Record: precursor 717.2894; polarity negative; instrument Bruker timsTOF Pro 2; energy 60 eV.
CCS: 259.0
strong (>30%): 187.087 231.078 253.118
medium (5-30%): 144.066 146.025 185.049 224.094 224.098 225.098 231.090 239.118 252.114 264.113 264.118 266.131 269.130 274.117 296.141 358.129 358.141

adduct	[2M-H]-
neutral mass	359.1481
formula	C18H21N3O5
smiles	CC(C)c1noc(-c2ccccc2C(=O)N2CCOC(CC(=O)O)C2)n1
